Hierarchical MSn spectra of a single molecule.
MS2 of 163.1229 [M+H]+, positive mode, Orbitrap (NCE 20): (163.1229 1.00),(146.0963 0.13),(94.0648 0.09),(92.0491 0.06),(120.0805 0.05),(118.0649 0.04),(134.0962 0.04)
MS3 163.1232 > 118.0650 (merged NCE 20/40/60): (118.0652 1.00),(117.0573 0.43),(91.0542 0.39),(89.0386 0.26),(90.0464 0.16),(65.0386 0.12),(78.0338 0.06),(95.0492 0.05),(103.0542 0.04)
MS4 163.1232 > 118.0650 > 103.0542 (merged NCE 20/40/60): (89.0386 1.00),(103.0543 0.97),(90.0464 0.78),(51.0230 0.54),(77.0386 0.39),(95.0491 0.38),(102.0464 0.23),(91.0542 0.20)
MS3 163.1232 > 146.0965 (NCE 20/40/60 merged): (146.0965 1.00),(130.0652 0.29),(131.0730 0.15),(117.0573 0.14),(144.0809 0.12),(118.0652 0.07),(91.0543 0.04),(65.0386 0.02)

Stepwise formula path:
C10H15N2+ -(C2H7N)-> C8H8N+ -(HN)-> C8H7+
C10H15N2+ -(H3N)-> C10H12N+
- Composition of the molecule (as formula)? C10H14N2
- Which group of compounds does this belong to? Alkaloids and derivatives
- Deduced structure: c1cncc(C2CCCCN2)c1
